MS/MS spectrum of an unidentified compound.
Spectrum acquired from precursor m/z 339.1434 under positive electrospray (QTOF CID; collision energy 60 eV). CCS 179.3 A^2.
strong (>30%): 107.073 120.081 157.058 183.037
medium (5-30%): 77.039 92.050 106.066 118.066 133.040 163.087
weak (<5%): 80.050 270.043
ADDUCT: [M+H]+
FORMULA: C16H17F3N4O
SMILES: Cc1cc(NC(=O)NCCc2cccnc2C)cnc1C(F)(F)F
